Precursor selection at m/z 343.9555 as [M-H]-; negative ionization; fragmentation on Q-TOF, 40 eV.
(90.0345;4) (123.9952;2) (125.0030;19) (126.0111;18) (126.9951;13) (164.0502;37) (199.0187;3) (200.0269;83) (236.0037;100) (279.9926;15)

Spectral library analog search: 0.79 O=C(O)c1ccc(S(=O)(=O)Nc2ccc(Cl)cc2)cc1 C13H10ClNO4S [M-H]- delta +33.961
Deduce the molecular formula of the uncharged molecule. C13H9Cl2NO4S
Rings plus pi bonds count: 9
Compound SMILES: O=C(O)c1ccc(S(=O)(=O)Nc2ccc(Cl)cc2)c(Cl)c1
